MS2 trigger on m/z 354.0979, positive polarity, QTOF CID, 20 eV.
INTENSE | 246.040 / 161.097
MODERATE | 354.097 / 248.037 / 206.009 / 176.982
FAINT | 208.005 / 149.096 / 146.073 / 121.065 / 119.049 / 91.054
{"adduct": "[M+H]+", "neutral_mass": "353.0897", "precursor_ion": "C17H18F2NO3S+", "fragments": "246.040 C10H10F2NO2S+; 206.009 C7H6F2NO2S+; 176.982 C6H3F2O2S+", "formula": "C17H17F2NO3S", "rdbe": "9", "groups": "methoxy, sulfonamide, benzene ring, pyrrolidine, aryl fluoride", "smiles": "c1(OC)ccccc1C1CCN(S(=O)(=O)c2c(F)cccc2F)C1", "name": "1-(2,6-difluorobenzenesulfonyl)-3-(2-methoxyphenyl)pyrrolidine"}
